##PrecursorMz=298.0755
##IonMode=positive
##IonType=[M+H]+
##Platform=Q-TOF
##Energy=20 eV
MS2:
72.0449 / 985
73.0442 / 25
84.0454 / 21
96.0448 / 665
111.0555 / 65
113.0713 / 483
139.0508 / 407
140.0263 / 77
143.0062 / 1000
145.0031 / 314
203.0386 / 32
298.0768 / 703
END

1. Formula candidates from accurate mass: C13H13ClFN3O2 (+0.6 ppm), C16H12ClN3O (+4.5 ppm), C11H17F2NO2S2 (+4.5 ppm), C14H8FN5O2 (+6.8 ppm), C8H15F4NO4S (+8.2 ppm); 43 CHNOPSFCl formulas within 10 ppm
2. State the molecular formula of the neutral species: C13H13ClFN3O2
3. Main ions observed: 143.0062 C7H5ClF+; 139.0508 C6H7N2O2+; 113.0713 C5H9N2O+; 96.0448 C5H6NO+; 72.0449 C3H6NO+
4. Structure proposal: c1(F)ccc(CNC(=O)NCc2cc(C)no2)cc1Cl
5. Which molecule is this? 1-[(3-chloro-4-fluorophenyl)methyl]-3-[(3-methyl-1,2-oxazol-5-yl)methyl]urea
